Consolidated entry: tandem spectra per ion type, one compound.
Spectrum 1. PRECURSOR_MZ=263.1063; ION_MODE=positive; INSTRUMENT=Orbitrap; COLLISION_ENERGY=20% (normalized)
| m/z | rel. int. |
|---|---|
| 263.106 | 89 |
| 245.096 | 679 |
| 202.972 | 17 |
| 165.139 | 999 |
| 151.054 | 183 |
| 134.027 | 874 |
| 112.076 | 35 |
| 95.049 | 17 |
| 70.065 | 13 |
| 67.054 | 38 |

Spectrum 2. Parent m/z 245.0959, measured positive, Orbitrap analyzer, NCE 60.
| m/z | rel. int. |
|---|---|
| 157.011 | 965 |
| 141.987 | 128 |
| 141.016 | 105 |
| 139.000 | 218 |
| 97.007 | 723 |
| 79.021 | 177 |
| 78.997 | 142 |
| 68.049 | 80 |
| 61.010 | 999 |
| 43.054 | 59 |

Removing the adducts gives 262.0990 from 263.1063 as [M+H]+, 262.0992 from 245.0959 as [M+H-H2O]+.
formula: C10H18N2O4S
fragments: from the [M+H]+ precursor, 245.096 C10H17N2O3S+; 151.054 C4H11N2O2S+; 134.027 C4H8NO2S+; 112.076 C6H10NO+; 67.054 C5H7+
smiles: O=C(O)C1CCC(NS(=O)(=O)N2CCCC2)C1
